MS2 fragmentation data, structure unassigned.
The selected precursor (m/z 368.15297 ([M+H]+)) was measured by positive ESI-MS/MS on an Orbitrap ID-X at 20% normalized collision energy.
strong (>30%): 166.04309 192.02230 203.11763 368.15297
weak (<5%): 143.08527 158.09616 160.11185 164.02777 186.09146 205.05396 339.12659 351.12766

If [M+H]+ is correct, the neutral compound is 368.15297 - 1.0073 = 367.1457 Da.
Formula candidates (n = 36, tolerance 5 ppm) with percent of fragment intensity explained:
C18H23ClFN3O2 -1.6 ppm, 82%
C9H25ClF2N7O2P -1.9 ppm, 80%
C19H21N5OS -2.7 ppm, 100%
C11H23ClFN9S -3.5 ppm, 95%
Result: C19H21N5OS explains the most MS/MS signal at -2.7 ppm, RDBE 12.
Annotated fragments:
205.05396 C9H9N4S+, loss of C10H13NO
203.11763 C12H15N2O+, loss of C7H7N3S
192.02230 C8H6N3OS+, loss of C11H16N2
166.04309 C7H8N3S+, loss of C12H14N2O
143.08527 C11H11+, loss of C8H11N5OS
Proposed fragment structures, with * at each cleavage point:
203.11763 *C(=O)N1CC(CN)C(c2ccccc2)C1
192.02230 *C(=O)c1cnc(-c2cnn(C)c2)s1
166.04309 *c1cnc(-c2cnn(C)c2)s1
Solution: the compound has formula C19H21N5OS and SMILES n1cc(-c2ncc(C(=O)N3CC(CN)C(c4ccccc4)C3)s2)cn1C.
